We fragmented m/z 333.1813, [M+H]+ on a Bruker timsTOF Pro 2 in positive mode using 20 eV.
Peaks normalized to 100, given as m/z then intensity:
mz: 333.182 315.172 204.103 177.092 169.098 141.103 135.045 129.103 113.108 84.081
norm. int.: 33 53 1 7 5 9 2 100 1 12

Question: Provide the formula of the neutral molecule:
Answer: C18H24N2O4
Question: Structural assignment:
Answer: CC1(C)Cc2cccc(OCC(=O)NC3CCCCNC3=O)c2O1
